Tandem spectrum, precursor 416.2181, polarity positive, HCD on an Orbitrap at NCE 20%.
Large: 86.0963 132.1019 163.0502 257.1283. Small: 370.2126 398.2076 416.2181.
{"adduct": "[M+H]+", "candidate_formulas": "C22H29N3O5 (+0.2 ppm), C13H31F2N9S2 (-0.9 ppm), C15H35ClN5O4P (-1.7 ppm); 41 CHNOPSFCl formulas within 5 ppm", "formula": "C22H29N3O5", "groups": "carboxylic acid; amide; benzene ring; pyrimidine", "smiles": "CC(C)CC(NC(=O)C1CCC(Cn2c(=O)[nH]c3ccccc3c2=O)CC1)C(=O)O"}
